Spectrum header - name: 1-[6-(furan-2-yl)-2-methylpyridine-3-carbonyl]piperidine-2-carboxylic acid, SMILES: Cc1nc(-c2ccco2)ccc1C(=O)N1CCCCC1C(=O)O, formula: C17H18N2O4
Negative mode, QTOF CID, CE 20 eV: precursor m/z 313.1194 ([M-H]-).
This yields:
Product m/z|Rel. Int. (%)
313.118|100
269.129|63
267.112|33
158.060|31
253.100|4
CCS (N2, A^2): 191.1
